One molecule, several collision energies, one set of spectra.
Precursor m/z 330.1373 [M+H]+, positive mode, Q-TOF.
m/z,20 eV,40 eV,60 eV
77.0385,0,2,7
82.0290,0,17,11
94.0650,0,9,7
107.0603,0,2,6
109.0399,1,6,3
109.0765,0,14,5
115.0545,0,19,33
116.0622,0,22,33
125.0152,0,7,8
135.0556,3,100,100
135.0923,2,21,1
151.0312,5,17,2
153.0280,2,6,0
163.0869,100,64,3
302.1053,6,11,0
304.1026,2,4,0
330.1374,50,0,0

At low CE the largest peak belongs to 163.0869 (C9H11N2O+); by high CE, 135.0556 (C7H7N2O+) is largest.
Question: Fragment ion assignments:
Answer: 302.1053 C16H17ClN3O+; 163.0869 C9H11N2O+; 151.0312 C9H8Cl+; 135.0923 C8H11N2+; 135.0556 C7H7N2O+; 116.0622 C9H8+; 115.0545 C9H7+; 109.0765 C6H9N2+
Question: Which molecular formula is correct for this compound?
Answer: C18H20ClN3O
Question: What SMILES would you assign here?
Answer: C1(c2ccc(Cl)cc2)CC1NC(=O)c1cn(C)nc1C1CCC1
